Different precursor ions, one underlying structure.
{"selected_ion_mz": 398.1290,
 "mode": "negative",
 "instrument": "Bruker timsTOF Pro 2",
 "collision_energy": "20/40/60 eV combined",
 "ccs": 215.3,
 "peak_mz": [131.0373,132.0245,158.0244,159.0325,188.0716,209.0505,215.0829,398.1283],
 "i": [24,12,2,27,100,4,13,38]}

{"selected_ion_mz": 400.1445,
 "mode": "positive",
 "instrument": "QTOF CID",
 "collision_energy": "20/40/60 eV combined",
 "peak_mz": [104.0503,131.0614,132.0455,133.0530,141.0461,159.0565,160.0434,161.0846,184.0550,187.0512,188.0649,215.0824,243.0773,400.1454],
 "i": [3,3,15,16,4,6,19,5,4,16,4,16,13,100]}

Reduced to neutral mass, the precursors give 399.1363 from 398.1290 as [M-H]-, 399.1372 from 400.1445 as [M+H]+.
FORMULA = C19H21N5O3S
FRAGMENTS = from the [M+H]+ precursor, 243.0773 C13H11N2O3+; 215.0824 C12H11N2O2+; 187.0512 C10H7N2O2+; 184.0550 C7H10N3OS+; 159.0565 C9H7N2O+
SMILES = CCOc1ccc(-n2ccc(=O)c(C(=O)Nc3nnc(CC(C)C)s3)n2)cc1
NAME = 1-(4-ethoxyphenyl)-N-[5-(2-methylpropyl)-1,3,4-thiadiazol-2-yl]-4-oxo-1,4-dihydropyridazine-3-carboxamide
